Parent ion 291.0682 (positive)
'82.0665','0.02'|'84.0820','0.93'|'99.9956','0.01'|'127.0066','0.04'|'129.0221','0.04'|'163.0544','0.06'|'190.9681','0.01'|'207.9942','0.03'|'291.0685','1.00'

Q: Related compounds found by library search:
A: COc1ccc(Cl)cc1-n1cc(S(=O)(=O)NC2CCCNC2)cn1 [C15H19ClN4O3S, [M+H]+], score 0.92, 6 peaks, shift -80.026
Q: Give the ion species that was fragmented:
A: [M+H]+
Q: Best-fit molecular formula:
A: C10H15ClN4O2S
Q: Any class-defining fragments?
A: 84.0820 = tetrahydropyridinium (piperidine type)
Q: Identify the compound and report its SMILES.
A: c1(N)ncc(Cl)cc1S(=O)(=O)NC1CCCNC1
Q: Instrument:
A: Bruker timsTOF Pro 2
Q: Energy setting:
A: 20/40/60 eV combined
Q: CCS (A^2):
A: 165.9
